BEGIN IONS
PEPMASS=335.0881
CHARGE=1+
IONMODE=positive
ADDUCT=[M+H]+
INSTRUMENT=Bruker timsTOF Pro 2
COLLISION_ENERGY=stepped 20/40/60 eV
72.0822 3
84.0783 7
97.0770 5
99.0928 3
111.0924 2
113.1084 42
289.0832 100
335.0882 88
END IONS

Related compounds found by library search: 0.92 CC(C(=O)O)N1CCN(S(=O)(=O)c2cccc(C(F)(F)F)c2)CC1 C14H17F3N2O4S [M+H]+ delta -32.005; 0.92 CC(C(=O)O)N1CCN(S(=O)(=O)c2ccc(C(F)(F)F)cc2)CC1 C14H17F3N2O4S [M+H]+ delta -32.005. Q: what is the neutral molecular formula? C13H16F2N2O4S. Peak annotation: 289.0832 C12H15F2N2O2S+; 113.1084 C6H13N2+; 99.0928 C5H11N2+; 97.0770 C5H9N2+; 72.0822 C4H10N+. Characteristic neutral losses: CH2O2 (formic acid (or H2O + CO)) to 289.0832. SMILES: CC(C(=O)O)N1CCN(S(=O)(=O)c2c(F)cccc2F)CC1.
